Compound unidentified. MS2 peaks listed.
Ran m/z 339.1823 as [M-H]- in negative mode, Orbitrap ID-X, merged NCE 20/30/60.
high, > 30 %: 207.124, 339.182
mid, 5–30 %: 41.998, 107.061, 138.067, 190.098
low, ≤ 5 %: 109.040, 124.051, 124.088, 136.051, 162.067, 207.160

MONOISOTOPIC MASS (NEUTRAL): 340.1899. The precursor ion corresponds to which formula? C19H23N4O2-. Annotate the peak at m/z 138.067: C6H8N3O-. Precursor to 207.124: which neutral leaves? C9H8O. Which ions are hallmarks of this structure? 41.998 = cyanate. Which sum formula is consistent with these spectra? C19H24N4O2. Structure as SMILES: Cc1ccc(CC(=O)NC2CCCN(c3nc(C)cc(=O)[nH]3)C2)cc1.
